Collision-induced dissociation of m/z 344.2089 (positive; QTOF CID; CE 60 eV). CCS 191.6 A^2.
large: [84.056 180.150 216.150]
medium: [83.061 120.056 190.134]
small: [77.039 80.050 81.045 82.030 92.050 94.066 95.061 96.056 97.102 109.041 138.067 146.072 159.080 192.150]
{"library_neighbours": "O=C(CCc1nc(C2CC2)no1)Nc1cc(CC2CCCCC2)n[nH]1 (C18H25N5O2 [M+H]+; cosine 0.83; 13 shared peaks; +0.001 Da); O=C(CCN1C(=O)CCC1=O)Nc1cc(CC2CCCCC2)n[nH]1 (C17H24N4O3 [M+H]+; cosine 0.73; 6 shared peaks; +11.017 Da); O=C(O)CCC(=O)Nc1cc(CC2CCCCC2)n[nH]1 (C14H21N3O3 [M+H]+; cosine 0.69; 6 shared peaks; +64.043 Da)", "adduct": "[M+H]+", "candidate_formulas": "C18H25N5O2 (+2.3 ppm), C18H33NOS2 (+3.7 ppm), C13H25F4N5O (+6.1 ppm); 28 CHNOPSFCl formulas within 10 ppm", "formula": "C18H25N5O2", "precursor_ion": "C18H26N5O2+", "fragments": "216.150 C13H18N3+, 180.150 C10H18N3+, 120.056 C6H6N3+, 84.056 C3H6N3+, 83.061 C4H7N2+", "groups": "amide; pyrazole", "smiles": "O=C(CCc1nc(C2CC2)no1)Nc1cc(C2CCCCCC2)[nH]n1"}
